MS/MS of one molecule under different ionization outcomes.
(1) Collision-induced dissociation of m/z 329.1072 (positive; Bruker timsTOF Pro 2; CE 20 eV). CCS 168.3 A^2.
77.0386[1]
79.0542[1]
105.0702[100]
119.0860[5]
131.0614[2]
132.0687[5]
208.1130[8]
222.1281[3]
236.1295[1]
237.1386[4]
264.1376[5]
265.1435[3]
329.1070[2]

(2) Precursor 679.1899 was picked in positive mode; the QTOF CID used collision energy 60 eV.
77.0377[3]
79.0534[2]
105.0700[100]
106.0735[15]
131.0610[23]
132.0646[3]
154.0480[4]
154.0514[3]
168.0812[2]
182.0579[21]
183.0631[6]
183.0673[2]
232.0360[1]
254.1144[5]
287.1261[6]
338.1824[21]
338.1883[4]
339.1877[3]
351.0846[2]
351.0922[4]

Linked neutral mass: 328.0999 from 329.1072 as [M+H]+; 328.1003 from 679.1899 as [2M+Na]+
Question: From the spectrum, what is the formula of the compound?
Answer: C16H16N4O2S
Question: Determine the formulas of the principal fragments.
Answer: from the [2M+Na]+ precursor, 105.0700 C8H9+
Question: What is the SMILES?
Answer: Cc1ccc(CS(=O)(=O)Cc2nnnn2-c2ccccc2)cc1
